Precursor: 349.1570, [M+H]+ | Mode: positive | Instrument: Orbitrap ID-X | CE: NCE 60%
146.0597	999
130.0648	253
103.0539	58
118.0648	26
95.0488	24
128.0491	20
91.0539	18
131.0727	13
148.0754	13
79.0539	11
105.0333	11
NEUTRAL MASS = 348.1508
CANDIDATE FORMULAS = C18H24N2O3S (-3.0 ppm), C18H21F5O (-4.4 ppm), C14H20N8OS (+4.7 ppm); 36 CHNOPSFCl formulas within 5 ppm
FORMULA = C18H24N2O3S
FRAGMENTS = 130.0648 C9H8N+
SMILES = Cn1cc(S(=O)(=O)NC(=O)CCCC2CCCC2)c2ccccc21
